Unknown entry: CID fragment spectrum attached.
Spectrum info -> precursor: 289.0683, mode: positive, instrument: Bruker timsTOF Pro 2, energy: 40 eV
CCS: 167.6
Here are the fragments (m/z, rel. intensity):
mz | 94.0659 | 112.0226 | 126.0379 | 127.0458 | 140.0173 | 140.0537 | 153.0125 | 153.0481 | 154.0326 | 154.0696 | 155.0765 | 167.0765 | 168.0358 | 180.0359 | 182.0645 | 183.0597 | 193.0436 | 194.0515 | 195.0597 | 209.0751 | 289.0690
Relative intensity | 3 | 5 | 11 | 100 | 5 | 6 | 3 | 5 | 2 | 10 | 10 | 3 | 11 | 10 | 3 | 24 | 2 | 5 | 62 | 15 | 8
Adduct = [M+H]+
Formula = C11H16N2O3S2
Name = 5-(3-methanesulfonylazetidine-1-carbonyl)-2-(propan-2-yl)-1,3-thiazole
Smiles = C(=O)(c1cnc(C(C)C)s1)N1CC(S(C)(=O)=O)C1
